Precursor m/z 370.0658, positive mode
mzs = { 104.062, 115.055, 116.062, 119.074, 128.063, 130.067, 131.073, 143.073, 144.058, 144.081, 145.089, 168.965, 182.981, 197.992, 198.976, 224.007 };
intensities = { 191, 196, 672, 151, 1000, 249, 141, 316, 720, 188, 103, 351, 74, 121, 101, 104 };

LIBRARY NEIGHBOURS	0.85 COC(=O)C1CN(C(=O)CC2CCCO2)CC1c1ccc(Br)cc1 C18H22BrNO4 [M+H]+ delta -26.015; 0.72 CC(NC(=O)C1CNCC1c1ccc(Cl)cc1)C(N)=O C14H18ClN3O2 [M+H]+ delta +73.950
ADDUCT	[M+H]+
FORMULA	C16H20BrNO4
SMILES	COC(=O)C1CN(C(=O)C(C)OC)CC1c1ccc(Br)cc1
INSTRUMENT	Bruker timsTOF Pro 2
COLLISION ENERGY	60 eV
CCS	178.8
